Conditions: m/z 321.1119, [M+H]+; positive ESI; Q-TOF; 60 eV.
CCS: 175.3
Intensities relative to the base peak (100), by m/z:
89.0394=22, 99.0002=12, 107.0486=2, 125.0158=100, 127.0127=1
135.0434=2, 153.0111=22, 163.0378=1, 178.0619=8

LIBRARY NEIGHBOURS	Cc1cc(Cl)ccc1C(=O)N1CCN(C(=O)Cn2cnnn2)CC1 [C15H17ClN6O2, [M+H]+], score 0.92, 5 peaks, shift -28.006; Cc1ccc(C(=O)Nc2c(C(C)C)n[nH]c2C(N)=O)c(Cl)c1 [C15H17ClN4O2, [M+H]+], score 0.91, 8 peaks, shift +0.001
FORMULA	C15H17ClN4O2
FRAGMENTS	178.0619 C8H8N3O2+; 153.0111 C8H6ClO+; 125.0158 C7H6Cl+; 89.0394 C7H5+
DIAGNOSTIC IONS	125.0158 = chlorobenzyl
NAME	4-(4-chloro-2-methylbenzamido)-3-(propan-2-yl)-1H-pyrazole-5-carboxamide
SMILES	Cc1cc(Cl)ccc1C(=O)Nc1c(C(C)C)n[nH]c1C(N)=O
